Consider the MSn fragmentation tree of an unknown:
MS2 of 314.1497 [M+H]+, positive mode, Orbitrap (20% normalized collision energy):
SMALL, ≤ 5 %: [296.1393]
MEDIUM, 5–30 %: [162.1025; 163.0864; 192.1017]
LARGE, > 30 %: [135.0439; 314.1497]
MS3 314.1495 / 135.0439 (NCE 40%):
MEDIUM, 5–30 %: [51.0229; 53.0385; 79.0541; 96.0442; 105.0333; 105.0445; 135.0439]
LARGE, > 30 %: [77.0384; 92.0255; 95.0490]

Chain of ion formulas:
C17H20N3O3+, minus C9H13N3O gives C8H7O2+
What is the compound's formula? C17H19N3O3. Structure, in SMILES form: COc1ccccc1C(=O)NCCCNC(=O)c1ccccn1.
